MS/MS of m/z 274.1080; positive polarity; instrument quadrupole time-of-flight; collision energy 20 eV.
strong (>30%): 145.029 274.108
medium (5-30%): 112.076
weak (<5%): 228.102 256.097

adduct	[M+H]+
neutral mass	273.1001
formula	C15H15NO4
fragments	228.102 C14H14NO2+, 145.029 C9H5O2+, 112.076 C6H10NO+
neutral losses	CH2O2 (formic acid (or H2O + CO)) to 228.102
smiles	O=C(O)C1CCN(C(=O)c2coc3ccccc23)CC1
